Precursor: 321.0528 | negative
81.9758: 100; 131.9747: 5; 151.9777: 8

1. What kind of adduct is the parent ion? [M-H]-
2. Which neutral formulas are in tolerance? C12H13F3N2O3S (+0.6 ppm), C9H20ClFN2O3S2 (+4.0 ppm), C9H21Cl2N2O4P (-4.7 ppm), C17H13ClF2O2 (+8.9 ppm); 95 CHNOPSFCl formulas within 10 ppm
3. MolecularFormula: C12H13F3N2O3S
4. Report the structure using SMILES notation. CCC(NC(=O)C1CC1C(=O)O)c1nc(C(F)(F)F)cs1
5. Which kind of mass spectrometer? Bruker timsTOF Pro 2
6. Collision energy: 60 eV
7. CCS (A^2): 176.8
